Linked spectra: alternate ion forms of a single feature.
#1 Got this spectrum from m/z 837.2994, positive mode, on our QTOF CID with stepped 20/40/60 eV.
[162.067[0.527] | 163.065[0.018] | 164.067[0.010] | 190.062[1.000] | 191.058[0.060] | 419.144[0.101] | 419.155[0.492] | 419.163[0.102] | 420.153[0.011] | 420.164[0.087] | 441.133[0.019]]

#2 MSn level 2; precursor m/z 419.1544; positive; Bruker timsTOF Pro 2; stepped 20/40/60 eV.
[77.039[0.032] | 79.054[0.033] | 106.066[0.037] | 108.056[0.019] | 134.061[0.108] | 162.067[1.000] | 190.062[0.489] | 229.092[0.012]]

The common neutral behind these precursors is 418.1461 from 837.2994 as [2M+H]+, 418.1471 from 419.1544 as [M+H]+.
Q: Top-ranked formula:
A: C23H22N4O2S
Q: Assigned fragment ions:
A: from the [M+H]+ precursor, 190.062 C9H8N3O2+, 162.067 C8H8N3O+, 134.061 C8H8NO+, 106.066 C7H8N+, 79.054 C6H7+
Q: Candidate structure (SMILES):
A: Cc1ccc(Sc2ccc(NC(=O)Cc3c(C)[nH]c4ccnn4c3=O)cc2)c(C)c1
